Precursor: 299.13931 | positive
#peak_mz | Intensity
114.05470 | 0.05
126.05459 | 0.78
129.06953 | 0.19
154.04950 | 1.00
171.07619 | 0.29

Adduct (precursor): [M+H]+. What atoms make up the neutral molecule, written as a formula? C17H18N2O3. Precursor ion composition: C17H19N2O3+. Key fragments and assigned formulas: 171.07619 C7H11N2O3+, 154.04950 C7H8NO3+, 129.06953 C10H9+, 126.05459 C6H8NO2+, 114.05470 C5H8NO2+. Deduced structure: Cc1cc(COCC(=O)N2C3CCC2c2ccccc23)no1. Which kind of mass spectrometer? Orbitrap ID-X. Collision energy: 15% (normalized).
